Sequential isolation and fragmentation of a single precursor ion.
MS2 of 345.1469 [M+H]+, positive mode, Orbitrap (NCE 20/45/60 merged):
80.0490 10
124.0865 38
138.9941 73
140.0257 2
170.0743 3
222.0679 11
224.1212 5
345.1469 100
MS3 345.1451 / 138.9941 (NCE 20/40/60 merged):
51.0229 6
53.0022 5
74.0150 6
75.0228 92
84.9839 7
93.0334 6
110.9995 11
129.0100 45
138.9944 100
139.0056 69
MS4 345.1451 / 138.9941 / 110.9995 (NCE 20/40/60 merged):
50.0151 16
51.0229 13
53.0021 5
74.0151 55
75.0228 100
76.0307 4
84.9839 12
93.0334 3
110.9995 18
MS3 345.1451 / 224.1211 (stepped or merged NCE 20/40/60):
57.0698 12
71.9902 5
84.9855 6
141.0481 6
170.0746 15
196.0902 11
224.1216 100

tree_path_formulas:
C18H22ClN4O+, minus C11H18N4 gives C7H4ClO+, minus CO gives C6H4Cl+
Formula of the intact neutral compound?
C18H21ClN4O
SMILES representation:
Cc1cc(N(C)C2CCN(C(=O)c3cccc(Cl)c3)CC2)ncn1
